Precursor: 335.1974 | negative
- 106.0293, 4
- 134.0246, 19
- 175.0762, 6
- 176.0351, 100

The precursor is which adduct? [M-H]-. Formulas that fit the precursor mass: C18H28N2O4 (-0.7 ppm), C13H29ClN6O2 (+1.9 ppm), C12H29N6O3P (+2.4 ppm), C19H29FN2S (+3.4 ppm); 12 CHNOPSFCl formulas within 5 ppm. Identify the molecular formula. C18H28N2O4. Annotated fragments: 176.0351 C9H6NO3-; 175.0762 C11H11O2-. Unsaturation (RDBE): 6. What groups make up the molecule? amide, ketone, alcohol, secondary amine, benzene ring. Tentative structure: CCCC(=O)Nc1ccc(OCC(O)CNC(C)C)c(C(C)=O)c1. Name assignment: acebutolol. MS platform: Orbitrap ID-X. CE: NCE 60.
